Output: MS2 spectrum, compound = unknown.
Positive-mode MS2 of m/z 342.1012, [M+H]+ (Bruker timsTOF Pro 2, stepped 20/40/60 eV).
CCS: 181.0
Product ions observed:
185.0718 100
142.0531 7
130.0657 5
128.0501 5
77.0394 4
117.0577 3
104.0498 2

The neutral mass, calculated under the [M+H]+ assumption, is 342.1012 - 1.0073 = 341.0939 Da.
For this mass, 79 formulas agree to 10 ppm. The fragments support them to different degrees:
C11H16ClN9S +0.4 ppm, 100%
C13H13F2N5O4 +1.1 ppm, 100%
C16H15N5O2S -2.1 ppm, 100%
C18H16ClN3O2 +2.4 ppm, 100%
C13H17Cl2N7 +4.9 ppm, 100%
No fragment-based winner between C18H16ClN3O2 and C13H17Cl2N7; C18H16ClN3O2 is assigned (+2.4 ppm, RDBE 12).
Sub-formulas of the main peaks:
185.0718 C11H9N2O+, loss of C7H8ClNO
142.0531 C9H6N2+, loss of C9H11ClNO2
128.0501 C9H6N+, loss of C9H11ClN2O2
77.0394 C6H5+, loss of C12H12ClN3O2; phenyl
Best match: COc1ccc(Cl)c(NC(=O)c2nn(-c3ccccc3)cc2C)c1 [C18H16ClN3O2]
